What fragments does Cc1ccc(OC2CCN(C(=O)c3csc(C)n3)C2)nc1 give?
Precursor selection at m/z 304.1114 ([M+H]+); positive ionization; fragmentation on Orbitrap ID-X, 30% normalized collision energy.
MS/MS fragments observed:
high (above 30% of base peak): 195.0588 [C9H11N2OS+]	144.0114. mid (5-30%): 177.0483 [C9H9N2S+]	162.0914 [C10H12NO+]	126.0009 [C5H4NOS+]	110.0600 [C6H8NO+]. low (below 5%): 304.1118 [C15H18N3O2S+]	178.0323 [C9H8NOS+]	135.0441.
